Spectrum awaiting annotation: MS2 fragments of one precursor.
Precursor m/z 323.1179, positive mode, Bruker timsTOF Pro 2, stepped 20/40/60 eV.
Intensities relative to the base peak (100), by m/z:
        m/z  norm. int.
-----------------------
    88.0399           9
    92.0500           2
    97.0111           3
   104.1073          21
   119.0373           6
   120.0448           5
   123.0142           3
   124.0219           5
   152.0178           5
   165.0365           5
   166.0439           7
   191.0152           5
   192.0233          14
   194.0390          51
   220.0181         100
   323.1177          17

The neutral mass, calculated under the [M+H]+ assumption, is 323.1179 - 1.0073 = 322.1106 Da.
Formula: C14H18N4O3S, +2.1 ppm, RDBE 8 (one of 61 candidates at 10 ppm).
Assign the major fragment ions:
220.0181 C9H6N3O2S+, loss of C5H13NO
194.0390 C8H8N3OS+, loss of C6H11NO2
192.0233 C8H6N3OS+, loss of C6H13NO2
166.0439 C7H8N3S+, loss of C7H11NO3
104.1073 C5H14NO+, loss of C9H5N3O2S
88.0399 C3H6NO2+, loss of C11H13N3OS
The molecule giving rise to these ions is CC(C)N(CCO)C(=O)Nc1nnc(C=Cc2ccco2)s1 (C14H18N4O3S).
